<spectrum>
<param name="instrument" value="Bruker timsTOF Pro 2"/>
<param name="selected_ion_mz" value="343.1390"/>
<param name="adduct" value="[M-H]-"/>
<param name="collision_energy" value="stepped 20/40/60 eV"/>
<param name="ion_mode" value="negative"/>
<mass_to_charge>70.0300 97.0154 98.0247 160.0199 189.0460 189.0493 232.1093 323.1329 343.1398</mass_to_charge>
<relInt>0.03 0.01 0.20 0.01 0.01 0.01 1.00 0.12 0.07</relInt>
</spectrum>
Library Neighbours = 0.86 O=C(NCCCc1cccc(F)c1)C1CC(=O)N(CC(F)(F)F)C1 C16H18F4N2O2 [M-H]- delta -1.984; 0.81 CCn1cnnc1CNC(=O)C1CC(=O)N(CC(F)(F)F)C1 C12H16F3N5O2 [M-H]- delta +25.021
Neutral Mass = 344.1460
Formula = C15H19F3N4O2
Fragments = 323.1329 C15H17F2N4O2-; 232.1093 C12H14N3O2-; 98.0247 C4H4NO2-
Neutral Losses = FH (hydrogen fluoride) to 323.1329
Smiles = C1(=O)CC(C(=O)NC2CCCc3c2cnn3C)CN1CC(F)(F)F
Name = N-(1-methyl-4,5,6,7-tetrahydro-1H-indazol-4-yl)-5-oxo-1-(2,2,2-trifluoroethyl)pyrrolidine-3-carboxamide
